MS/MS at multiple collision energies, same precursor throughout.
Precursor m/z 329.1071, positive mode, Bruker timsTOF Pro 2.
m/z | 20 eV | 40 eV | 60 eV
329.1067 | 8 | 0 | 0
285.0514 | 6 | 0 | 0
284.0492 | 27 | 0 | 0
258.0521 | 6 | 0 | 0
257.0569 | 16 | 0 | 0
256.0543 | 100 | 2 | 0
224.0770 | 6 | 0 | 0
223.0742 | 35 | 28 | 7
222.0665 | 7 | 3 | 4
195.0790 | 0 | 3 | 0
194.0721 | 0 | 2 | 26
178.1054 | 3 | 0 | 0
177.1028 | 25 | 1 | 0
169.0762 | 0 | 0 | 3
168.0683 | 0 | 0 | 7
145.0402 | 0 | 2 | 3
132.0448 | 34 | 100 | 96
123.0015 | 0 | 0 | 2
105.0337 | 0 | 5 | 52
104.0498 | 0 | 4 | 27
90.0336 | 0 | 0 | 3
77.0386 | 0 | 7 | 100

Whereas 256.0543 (C13H10N3OS+) is the most intense fragment under gentle conditions, 77.0386 (C6H5+) prevails under harsh ones.
Precursor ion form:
[M+H]+
Peak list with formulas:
284.0492 C14H10N3O2S+, 256.0543 C13H10N3OS+, 177.1028 C10H13N2O+, 132.0448 C8H6NO+, 105.0337 C7H5O+, 104.0498 C7H6N+, 77.0386 C6H5+
Anyone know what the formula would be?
C16H16N4O2S
Common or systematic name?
N,N-dimethyl-2-({[3-(thiophen-2-yl)-1,2,4-oxadiazol-5-yl]methyl}amino)benzamide
Top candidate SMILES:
CN(C)C(=O)c1ccccc1NCc1nc(-c2cccs2)no1
